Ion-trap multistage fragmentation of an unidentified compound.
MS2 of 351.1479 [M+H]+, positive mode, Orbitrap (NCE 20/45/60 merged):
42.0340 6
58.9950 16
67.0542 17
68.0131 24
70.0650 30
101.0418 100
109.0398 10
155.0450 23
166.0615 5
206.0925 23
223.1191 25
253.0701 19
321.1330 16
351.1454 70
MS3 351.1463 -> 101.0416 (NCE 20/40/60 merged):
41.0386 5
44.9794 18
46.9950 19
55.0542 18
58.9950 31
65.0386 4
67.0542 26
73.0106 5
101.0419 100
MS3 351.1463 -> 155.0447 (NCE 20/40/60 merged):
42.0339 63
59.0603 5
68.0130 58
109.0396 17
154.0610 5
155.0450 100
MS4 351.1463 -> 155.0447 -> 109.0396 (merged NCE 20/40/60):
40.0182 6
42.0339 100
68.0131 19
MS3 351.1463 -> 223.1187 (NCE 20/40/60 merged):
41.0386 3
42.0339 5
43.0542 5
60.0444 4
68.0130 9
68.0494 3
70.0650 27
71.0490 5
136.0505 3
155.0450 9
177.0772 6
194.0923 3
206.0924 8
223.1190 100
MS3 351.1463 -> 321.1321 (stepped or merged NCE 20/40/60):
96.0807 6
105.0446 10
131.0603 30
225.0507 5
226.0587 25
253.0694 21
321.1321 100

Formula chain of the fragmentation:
C16H23N4O3S+ -(C11H14N4O3)-> C5H9S+
C16H23N4O3S+ -(C6H8OS)-> C10H15N4O2+
Formula: C16H22N4O3S
Smiles: Cc1nc(C(=O)N2CCC(NC(=O)C3CCCSC3)C2)cc(=O)[nH]1
